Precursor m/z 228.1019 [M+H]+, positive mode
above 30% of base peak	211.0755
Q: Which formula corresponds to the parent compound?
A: C14H13NO2
Q: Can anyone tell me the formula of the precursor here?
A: C14H14NO2+
Q: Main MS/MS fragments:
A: 211.0755 C14H11O2+
Q: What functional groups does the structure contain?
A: carboxylic acid; primary amine; benzene ring
Q: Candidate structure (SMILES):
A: NCc1ccc(-c2cccc(C(=O)O)c2)cc1
Q: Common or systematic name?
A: 4'-(Aminomethyl)-biphenyl-3-carboxylic acid
Q: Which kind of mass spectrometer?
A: Orbitrap ID-X
Q: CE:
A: NCE 15
